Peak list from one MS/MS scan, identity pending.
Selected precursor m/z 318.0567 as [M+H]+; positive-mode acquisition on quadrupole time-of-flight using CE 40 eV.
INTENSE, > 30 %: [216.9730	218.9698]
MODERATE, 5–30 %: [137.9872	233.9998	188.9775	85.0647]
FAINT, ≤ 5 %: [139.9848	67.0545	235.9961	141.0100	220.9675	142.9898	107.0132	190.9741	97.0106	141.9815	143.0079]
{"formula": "C13H16ClNO4S", "smiles": "c1(S(C)(=O)=O)ccc(Cl)c(C(=O)NCC2CCCO2)c1"}
